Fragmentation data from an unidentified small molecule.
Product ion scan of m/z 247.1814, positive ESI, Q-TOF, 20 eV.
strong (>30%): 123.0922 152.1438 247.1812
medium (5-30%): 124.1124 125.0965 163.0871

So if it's [M+H]+, the molecule itself is 247.1814 - 1.0073 = 246.1741 Da.
10 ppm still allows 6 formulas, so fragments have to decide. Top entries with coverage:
C12H23FN2O2 -0.9 ppm, 42%
C13H27O2P -3.0 ppm, 8%
C15H22N2O +3.7 ppm, 100%
C8H19FN8 +10.0 ppm, 47%
C12H26N2OS -10.0 ppm, 42%
C8H19FN8 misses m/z 152.1438; C15H22N2O gets it as C10H18N+.
Looks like C15H22N2O is the answer: fragments fit, +3.7 ppm, RDBE 6.
Major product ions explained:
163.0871 C9H11N2O+, loss of C6H12
152.1438 C10H18N+, loss of C5H5NO
125.0965 C8H13O+, loss of C7H10N2
124.1124 C8H14N+, loss of C7H9NO
123.0922 C7H11N2+, loss of C8H12O
Product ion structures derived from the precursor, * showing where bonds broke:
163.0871 *C(*)C(=O)N(CC)c1cccnc1
125.0965 *C(=O)C1C(C)(C)C1(C)C
123.0922 *N(CC)c1cccnc1
This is N-ethyl-2,2,3,3-tetramethyl-N-(pyridin-3-yl)cyclopropane-1-carboxamide (C15H22N2O): CCN(C(=O)C1C(C)(C)C1(C)C)c1cccnc1
